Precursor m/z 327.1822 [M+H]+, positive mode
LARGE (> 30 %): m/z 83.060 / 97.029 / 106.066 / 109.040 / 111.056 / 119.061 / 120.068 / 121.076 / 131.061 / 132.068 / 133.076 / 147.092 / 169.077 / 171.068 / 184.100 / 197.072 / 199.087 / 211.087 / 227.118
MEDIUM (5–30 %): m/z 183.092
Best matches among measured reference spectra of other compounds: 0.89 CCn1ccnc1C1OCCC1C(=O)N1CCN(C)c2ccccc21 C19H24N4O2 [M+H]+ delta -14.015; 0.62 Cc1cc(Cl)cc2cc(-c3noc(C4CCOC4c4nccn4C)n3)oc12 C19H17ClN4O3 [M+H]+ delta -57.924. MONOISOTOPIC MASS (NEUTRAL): 326.1743. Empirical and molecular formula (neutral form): C18H22N4O2. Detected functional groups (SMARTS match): amide, aniline nitrogen, benzene ring, imidazole. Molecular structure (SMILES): CN1CCN(C(=O)C2CCOC2c2nccn2C)c2ccccc21. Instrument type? Bruker timsTOF Pro 2. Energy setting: 60 eV. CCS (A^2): 174.8.
